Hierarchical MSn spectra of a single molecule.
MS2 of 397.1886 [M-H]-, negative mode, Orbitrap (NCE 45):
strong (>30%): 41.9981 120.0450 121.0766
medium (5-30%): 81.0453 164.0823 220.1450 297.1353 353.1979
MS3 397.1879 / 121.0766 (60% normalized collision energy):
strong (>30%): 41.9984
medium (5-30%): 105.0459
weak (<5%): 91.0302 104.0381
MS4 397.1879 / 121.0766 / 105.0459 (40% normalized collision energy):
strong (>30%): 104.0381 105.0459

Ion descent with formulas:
C21H25N4O4-, minus C14H16N2O4 gives C7H9N2-, minus CH4 gives C6H5N2-
FORMULA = C21H26N4O4
SMILES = Cn1cc(C2C(CNC(=O)c3cccc(C(=O)O)c3)CC(=O)N2C(C)(C)C)cn1
